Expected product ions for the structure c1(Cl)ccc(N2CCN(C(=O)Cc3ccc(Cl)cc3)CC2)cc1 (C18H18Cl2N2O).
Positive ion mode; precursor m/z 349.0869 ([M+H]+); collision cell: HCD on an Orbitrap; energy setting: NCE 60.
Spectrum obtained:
tall: [125.0152 [C7H6Cl+]	154.0418 [C8H9ClN+]]
medium: [44.0495 [C2H6N+]	119.0729 [C8H9N+]	197.0841 [C10H14ClN2+]]
short: [56.0495 [C3H6N+]	118.0651 [C8H8N+]	120.0808 [C8H10N+]	180.0578 [C10H11ClN+]	195.0685 [C10H12ClN2+]]
